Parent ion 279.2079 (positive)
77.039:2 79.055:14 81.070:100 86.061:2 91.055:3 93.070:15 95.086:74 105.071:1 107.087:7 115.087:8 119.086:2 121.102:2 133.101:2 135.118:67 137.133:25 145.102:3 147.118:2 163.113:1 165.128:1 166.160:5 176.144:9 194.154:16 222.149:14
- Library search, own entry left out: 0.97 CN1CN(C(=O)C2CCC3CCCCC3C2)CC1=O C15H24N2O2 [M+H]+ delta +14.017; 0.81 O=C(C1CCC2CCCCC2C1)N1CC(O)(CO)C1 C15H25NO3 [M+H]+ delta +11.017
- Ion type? [M+H]+
- Exact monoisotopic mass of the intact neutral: 278.1994
- Formula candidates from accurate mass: C14H31O3P (-1.6 ppm), C9H26N8S (+1.8 ppm), C16H26N2O2 (+4.3 ppm); 9 CHNOPSFCl formulas within 10 ppm
- Formula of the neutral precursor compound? C16H26N2O2
- Assign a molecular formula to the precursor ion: C16H27N2O2+
- Candidate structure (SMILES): CCN1CN(C(=O)C2CCC3CCCCC3C2)CC1=O
- Instrument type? Bruker timsTOF Pro 2
- Energy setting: 40 eV
